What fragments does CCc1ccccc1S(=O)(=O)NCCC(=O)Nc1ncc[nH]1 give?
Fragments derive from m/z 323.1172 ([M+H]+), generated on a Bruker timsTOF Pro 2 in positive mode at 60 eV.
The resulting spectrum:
77.0396,0.284 [C6H5+]; 79.0552,0.247 [C6H7+]; 83.0486,0.085; 84.0565,1.000 [C3H6N3+]; 96.0566,0.123 [C4H6N3+]; 103.0550,0.238 [C8H7+]; 105.0706,0.456 [C8H9+]; 110.0356,0.282 [C4H4N3O+]
Ion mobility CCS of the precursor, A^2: 172.6
